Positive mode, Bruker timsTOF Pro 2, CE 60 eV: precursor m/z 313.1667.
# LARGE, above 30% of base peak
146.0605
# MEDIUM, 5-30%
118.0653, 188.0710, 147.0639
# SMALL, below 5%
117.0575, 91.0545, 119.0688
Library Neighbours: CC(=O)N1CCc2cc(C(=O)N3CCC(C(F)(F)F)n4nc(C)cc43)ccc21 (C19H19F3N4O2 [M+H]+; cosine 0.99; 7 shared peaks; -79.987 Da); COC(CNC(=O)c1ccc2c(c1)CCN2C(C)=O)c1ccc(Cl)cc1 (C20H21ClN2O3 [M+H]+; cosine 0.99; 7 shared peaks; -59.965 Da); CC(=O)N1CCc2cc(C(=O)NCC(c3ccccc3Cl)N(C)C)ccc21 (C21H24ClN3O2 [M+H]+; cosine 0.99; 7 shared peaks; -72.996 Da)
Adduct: [M+H]+
Formula: C17H20N4O2
Fragments: 188.0710 C11H10NO2+; 146.0605 C9H8NO+; 118.0653 C8H8N+; 117.0575 C8H7N+; 91.0545 C7H7+
Smiles: CC(=O)N1CCc2cc(C(=O)NCCCn3ccnc3)ccc21
Name: 1-acetyl-N-[3-(1H-imidazol-1-yl)propyl]-2,3-dihydro-1H-indole-5-carboxamide
